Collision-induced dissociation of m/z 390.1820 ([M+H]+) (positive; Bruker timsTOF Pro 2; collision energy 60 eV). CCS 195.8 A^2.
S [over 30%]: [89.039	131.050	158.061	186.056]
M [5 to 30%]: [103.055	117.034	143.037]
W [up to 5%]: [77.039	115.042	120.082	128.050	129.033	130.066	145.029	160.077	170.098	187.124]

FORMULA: C23H23N3O3
SMILES: c1cccc(C(CN2CCCC2=O)NC(=O)c2cn(C)c(=O)c3ccccc23)c1
